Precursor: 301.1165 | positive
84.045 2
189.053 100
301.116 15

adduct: [M+H]+
formula: C14H15F3N2O2
smiles: Cc1ncc(CNCc2ccc(OCC(F)(F)F)cc2)o1
instrument: Bruker timsTOF Pro 2
collision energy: 20 eV
ccs: 156.7
